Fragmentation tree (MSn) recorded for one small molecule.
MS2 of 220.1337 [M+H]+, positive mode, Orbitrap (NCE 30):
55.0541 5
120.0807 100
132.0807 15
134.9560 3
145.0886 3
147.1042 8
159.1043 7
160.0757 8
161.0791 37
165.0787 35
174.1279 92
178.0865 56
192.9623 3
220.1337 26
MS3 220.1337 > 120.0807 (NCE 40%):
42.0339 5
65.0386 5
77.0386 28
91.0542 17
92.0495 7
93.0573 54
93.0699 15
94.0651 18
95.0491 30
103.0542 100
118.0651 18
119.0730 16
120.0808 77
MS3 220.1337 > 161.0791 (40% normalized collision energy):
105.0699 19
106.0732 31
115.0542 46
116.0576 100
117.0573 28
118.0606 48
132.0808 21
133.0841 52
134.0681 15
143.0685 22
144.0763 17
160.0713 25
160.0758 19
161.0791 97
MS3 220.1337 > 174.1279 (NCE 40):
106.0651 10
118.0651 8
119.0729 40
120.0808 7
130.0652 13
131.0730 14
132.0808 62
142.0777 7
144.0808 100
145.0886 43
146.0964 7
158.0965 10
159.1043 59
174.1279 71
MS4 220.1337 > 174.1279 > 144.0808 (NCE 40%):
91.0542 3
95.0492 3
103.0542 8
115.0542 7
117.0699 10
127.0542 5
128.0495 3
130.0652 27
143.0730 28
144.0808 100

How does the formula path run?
C13H18NO2+ -(C5H8O2)-> C8H10N+
C13H18NO2+ -(CH2O2)-> C12H16N+ -(C2H6)-> C10H10N+
Best-fit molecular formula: C13H17NO2. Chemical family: Phenylpropanoic acids. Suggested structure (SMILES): C(Nc1ccc(C(C)C(=O)O)cc1)C(=C)C. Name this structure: alminoprofen.
